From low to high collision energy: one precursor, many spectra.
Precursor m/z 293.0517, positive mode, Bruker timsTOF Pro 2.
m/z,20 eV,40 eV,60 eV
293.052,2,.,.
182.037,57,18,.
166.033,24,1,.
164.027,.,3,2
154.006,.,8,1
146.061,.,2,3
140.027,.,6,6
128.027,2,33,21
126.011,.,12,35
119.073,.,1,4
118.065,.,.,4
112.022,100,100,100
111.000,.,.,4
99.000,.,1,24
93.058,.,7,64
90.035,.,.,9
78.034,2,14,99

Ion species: [M+H]+. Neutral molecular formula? C14H13ClN2OS. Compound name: N-(2-chlorophenyl)-3-(pyridin-2-ylsulfanyl)propanamide. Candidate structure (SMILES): O=C(CCSc1ccccn1)Nc1ccccc1Cl.
